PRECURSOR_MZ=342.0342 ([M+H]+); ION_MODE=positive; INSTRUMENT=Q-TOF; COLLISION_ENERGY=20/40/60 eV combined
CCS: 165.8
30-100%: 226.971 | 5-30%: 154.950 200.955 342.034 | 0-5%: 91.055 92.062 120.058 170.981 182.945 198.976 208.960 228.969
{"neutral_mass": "341.0263", "formula": "C14H16BrNO4", "precursor_ion": "C14H17BrNO4+", "fragments": "226.971 C9H8BrO2+, 200.955 C7H6BrO2+, 198.976 C8H8BrO+, 182.945 C7H4BrO+, 154.950 C6H4Br+", "smiles": "O=C(O)C1CCN(Cc2cc3c(cc2Br)OCCO3)C1"}
